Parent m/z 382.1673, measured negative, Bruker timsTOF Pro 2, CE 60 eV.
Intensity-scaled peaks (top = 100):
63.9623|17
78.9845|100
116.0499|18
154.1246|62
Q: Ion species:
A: [M+HCOO]-
Q: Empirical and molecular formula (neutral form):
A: C18H27NO3S
Q: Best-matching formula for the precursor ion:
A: C19H28NO5S-
Q: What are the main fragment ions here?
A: 154.1246 C9H16NO-, 116.0499 C8H6N-, 78.9845 CH3O2S-, 63.9623 O2S-
Q: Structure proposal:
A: CCC1CCC(C(=O)NCc2ccccc2CS(C)(=O)=O)CC1
